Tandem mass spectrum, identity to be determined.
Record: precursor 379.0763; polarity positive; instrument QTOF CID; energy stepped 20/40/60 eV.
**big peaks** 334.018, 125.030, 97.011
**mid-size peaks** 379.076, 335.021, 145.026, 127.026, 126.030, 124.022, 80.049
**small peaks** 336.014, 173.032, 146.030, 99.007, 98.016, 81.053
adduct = [M+H]+
neutral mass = 378.0684
precursor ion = C15H18F3N2O2S2+
fragments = 334.018 C13H11F3NO2S2+; 125.030 C6H7NS+; 124.022 C6H6NS+; 97.011 C5H5S+
neutral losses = C2H7N (dimethylamine or ethylamine) to 334.018
formula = C15H17F3N2O2S2
rdbe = 7
groups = tertiary amine; sulfonamide; benzene ring; thiophene; trifluoromethyl
smiles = CN(C)C(CNS(=O)(=O)c1ccc(C(F)(F)F)cc1)c1cccs1
